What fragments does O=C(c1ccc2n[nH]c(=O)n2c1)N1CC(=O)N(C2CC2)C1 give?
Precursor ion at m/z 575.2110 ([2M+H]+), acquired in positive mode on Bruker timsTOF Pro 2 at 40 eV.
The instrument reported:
-----
162.0303 -> I=6
191.0572 -> I=32
219.0516 -> I=19
288.1099 -> I=100
-----
